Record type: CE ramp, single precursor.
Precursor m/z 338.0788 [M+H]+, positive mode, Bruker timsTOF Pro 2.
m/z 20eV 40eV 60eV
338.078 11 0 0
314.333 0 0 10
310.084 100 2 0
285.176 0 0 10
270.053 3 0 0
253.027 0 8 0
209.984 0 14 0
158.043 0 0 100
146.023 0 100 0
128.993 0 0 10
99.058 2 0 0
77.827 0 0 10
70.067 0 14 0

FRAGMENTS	310.084 C11H15F3N3O2S+, 209.984 C6H3F3NO2S+, 70.067 C4H8N+
FORMULA	C12H14F3N3O3S
SMILES	CCC1C(=O)NCCN1S(=O)(=O)c1ccc(C(F)(F)F)nc1
